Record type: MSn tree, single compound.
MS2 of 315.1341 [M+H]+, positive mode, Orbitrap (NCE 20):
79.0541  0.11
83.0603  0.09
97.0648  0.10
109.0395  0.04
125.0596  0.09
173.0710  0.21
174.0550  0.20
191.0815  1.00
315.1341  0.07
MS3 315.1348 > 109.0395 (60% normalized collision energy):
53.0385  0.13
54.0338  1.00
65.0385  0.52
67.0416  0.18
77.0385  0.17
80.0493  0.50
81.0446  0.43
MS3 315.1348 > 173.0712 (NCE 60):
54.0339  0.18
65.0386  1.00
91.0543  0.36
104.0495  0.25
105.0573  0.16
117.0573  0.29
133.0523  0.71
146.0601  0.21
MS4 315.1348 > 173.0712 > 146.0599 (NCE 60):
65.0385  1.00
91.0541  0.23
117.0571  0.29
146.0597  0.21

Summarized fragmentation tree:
C17H19N2O4+ -(C12H14O3)-> C5H5N2O+
C17H19N2O4+ -(C7H10O3)-> C10H9N2O+ -(CHN)-> C9H8NO+
{"formula": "C17H18N2O4", "smiles": "c1ccc2c(c1)OCC(Cc1noc(C3CC4CCC3O4)n1)O2"}
